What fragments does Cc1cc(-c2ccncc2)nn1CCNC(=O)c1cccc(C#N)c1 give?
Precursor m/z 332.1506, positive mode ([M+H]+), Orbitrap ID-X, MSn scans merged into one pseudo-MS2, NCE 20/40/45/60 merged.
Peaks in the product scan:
Peak m/z:
75.023; 89.039; 90.046; 103.054; 105.070; 115.054; 117.057; 120.044; 130.029; 130.040; 130.065; 132.081; 160.087; 173.071; 186.103; 332.150
I:
3; 15; 9; 4; 4; 4; 56; 3; 11; 8; 12; 9; 100; 11; 7; 52
annotation:
C6H3+; C7H5+; -; -; -; -; C8H7N+; C7H6NO+; C8H4NO+; C7H4N3+; C9H8N+; C9H10N+; C9H10N3+; C10H9N2O+; C11H12N3+; C19H18N5O+
